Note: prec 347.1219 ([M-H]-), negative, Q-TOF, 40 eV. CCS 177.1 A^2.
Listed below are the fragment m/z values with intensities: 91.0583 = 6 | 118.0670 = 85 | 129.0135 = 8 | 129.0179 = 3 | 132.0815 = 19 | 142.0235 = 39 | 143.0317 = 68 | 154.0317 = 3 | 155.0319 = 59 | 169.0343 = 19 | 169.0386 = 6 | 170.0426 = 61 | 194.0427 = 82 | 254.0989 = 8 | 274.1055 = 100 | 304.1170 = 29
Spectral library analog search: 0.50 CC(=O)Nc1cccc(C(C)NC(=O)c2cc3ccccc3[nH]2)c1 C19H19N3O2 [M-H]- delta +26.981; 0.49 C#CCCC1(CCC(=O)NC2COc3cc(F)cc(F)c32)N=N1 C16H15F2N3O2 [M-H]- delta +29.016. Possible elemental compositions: C18H18F2N2O3 (+1.8 ppm), C15H23Cl2FN4 (+2.3 ppm), C11H21N6O5P (-5.5 ppm), C10H26Cl2N6OS (+7.4 ppm), C13H16F4N6O (-8.6 ppm); 85 CHNOPSFCl formulas within 10 ppm. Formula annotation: C18H18F2N2O3. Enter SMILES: O=C(NC(CO)Cc1ccccc1)NC1COc2cc(F)cc(F)c21. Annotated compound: 3-(4,6-difluoro-2,3-dihydro-1-benzofuran-3-yl)-1-[(2S)-1-hydroxy-3-phenylpropan-2-yl]urea.
